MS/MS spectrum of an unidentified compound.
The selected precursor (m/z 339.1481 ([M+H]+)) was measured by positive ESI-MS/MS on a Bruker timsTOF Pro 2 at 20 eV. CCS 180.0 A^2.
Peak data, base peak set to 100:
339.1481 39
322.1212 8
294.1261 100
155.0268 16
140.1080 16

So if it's [M+H]+, the molecule itself is 339.1481 - 1.0073 = 338.1408 Da.
54 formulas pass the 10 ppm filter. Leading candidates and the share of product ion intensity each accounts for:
C13H24FN2O5P +0.4 ppm, 100%
C12H20F2N4O5 +1.9 ppm, 100%
C17H23ClN2O3 +3.3 ppm, 100%
C16H23N2O4P +3.8 ppm, 100%
C11H18N10OS +6.6 ppm, 100%
The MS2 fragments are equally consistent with C17H23ClN2O3 and with C12H20F2N4O5; C17H23ClN2O3 is the formula (+3.3 ppm, RDBE 7).
Fragment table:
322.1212 C17H21ClNO3+, loss of ammonia (H3N)
294.1261 C16H21ClNO2+, loss of formamide (or NH3 + CO) (CH3NO)
155.0268 C8H8ClO+, loss of C9H16N2O2
140.1080 C8H14NO+, loss of C9H10ClNO2
Candidate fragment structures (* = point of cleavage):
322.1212 *C(=O)CCC1CCCN(C(=O)COc2cccc(Cl)c2C)C1
294.1261 *CCC1CCCN(C(=O)COc2cccc(Cl)c2C)C1
155.0268 *COc1cccc(Cl)c1C
Hit: 3-{1-[2-(3-chloro-2-methylphenoxy)acetyl]piperidin-3-yl}propanamide, C17H23ClN2O3, Cc1c(Cl)cccc1OCC(=O)N1CCCC(CCC(N)=O)C1
